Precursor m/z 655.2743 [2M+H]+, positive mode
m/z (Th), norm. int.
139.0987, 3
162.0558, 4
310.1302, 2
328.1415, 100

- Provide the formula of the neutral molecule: C16H17N5O3
- Formula, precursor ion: C32H35N10O6+
- Annotate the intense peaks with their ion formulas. 328.1415 C16H18N5O3+; 162.0558 C9H8NO2+; 139.0987 C6H11N4+
- Anyone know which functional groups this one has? amide, benzene ring
- Structure, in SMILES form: Cc1nnc2n1CCN(C(=O)C(C)n1c(=O)oc3ccccc31)C2
- Instrument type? Bruker timsTOF Pro 2
- Which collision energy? stepped 20/40/60 eV
- CCS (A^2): 235.1
